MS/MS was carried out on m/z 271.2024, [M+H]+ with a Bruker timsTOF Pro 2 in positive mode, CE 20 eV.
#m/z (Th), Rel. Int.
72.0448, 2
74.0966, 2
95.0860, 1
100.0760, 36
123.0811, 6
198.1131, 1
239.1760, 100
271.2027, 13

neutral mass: 270.1943
candidate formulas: C14H26N2O3 (+2.9 ppm), C14H26F4 (-7.2 ppm), C7H23FN8O2 (+8.6 ppm); 4 CHNOPSFCl formulas within 10 ppm
formula: C14H26N2O3
precursor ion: C14H27N2O3+
fragments: 239.1760 C13H23N2O2+; 123.0811 C8H11O+; 100.0760 C5H10NO+
smiles: CCN(CC)C(=O)NC1CCCCCC1C(=O)OC
